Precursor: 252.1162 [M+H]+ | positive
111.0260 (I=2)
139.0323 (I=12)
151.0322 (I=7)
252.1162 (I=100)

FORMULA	C12H17N3OS
PRECURSOR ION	C12H18N3OS+
FRAGMENTS	151.0322 C7H7N2S+, 139.0323 C6H7N2S+
SMILES	Cc1nc2sccn2c1CNC1CCOCC1
NAME	N-({6-methylimidazo[2,1-b][1,3]thiazol-5-yl}methyl)oxan-4-amine
INSTRUMENT	Orbitrap ID-X
COLLISION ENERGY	NCE 20
